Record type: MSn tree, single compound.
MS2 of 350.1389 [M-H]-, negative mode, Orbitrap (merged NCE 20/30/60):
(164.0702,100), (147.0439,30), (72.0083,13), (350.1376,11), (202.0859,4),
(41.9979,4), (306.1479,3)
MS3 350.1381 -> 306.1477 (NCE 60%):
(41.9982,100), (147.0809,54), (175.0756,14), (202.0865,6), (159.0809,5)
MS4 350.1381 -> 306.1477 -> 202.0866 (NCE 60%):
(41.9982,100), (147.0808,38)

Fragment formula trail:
C21H20NO4- -(CO2)-> C20H20NO2- -(C8H8)-> C12H12NO2-
Assigned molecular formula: C21H21NO4. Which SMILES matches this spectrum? Cc1cc2occ(CC(=O)NC(Cc3ccccc3)C(=O)O)c2cc1C.
